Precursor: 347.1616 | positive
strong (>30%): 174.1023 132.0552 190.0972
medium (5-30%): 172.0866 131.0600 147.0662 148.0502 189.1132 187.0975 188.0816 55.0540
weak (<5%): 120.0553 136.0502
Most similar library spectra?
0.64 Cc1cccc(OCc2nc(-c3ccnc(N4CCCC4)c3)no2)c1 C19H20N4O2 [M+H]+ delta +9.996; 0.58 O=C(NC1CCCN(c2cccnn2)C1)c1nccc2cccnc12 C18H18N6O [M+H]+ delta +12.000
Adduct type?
[M+H]+
Based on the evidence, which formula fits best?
C19H18N6O
What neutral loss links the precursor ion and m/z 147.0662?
C12H12N2O
Any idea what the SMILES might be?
c1cnc2[nH]cc(Cc3nc(-c4ccnc(N5CCCC5)c4)no3)c2c1
Which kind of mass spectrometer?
Orbitrap ID-X
Which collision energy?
NCE 60%
